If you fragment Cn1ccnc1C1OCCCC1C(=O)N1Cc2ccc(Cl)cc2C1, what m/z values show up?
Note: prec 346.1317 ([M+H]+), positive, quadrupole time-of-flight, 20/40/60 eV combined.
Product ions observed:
346.132	350
193.098	999
180.022	118
175.087	39
165.067	45
147.092	71
125.016	43
121.077	51
117.058	85
111.045	76
109.040	57
95.061	39
